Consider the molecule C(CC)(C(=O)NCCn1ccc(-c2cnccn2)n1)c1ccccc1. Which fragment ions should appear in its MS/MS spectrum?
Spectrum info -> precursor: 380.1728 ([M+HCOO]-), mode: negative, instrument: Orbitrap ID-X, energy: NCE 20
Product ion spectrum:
# 5-30%
334.167; 145.051
# >30%
44.998
